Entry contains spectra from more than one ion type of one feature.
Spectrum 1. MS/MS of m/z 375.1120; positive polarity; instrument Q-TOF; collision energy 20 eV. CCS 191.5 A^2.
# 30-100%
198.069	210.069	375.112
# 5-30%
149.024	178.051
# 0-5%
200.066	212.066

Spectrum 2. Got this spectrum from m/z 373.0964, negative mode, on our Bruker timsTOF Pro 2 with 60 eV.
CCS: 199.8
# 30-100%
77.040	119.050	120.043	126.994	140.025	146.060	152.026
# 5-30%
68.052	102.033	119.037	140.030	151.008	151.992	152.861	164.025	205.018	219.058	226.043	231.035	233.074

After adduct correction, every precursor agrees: 374.1047 from 375.1120 as [M+H]+, 374.1037 from 373.0964 as [M-H]-.
Q: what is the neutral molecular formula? C19H19ClN2O4
Which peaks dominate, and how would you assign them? from the [M+H]+ precursor, 210.069 C11H13ClNO+, 198.069 C10H13ClNO+, 178.051 C9H8NO3+, 149.024 C8H5O3+
Enter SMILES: O=C(O)c1ccc(C(=O)NCc2cc(Cl)ccc2N2CCOCC2)cc1
